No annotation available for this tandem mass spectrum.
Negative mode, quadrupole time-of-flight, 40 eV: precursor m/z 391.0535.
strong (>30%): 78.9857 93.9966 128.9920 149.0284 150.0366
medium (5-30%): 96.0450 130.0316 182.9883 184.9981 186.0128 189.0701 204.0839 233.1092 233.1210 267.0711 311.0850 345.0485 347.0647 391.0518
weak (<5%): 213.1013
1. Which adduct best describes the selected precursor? [M-H]-
2. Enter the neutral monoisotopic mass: 392.0609
3. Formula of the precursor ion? C15H17ClFN2O5S-
4. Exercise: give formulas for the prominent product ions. 189.0701 C7H13N2O2S-; 150.0366 C8H5FNO-; 128.9920 C6H3ClF-; 93.9966 CH4NO2S-; 78.9857 CH3O2S-
5. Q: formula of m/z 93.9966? CH4NO2S-
6. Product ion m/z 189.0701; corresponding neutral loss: C8H4ClFO3
7. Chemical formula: C15H18ClFN2O5S
8. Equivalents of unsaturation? 7
9. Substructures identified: carboxylic acid, amide, sulfonamide, benzene ring, piperidine, aryl fluoride, aryl chloride
10. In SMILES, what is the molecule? CS(=O)(=O)N1CCC(N(CC(=O)O)C(=O)c2ccc(F)cc2Cl)CC1
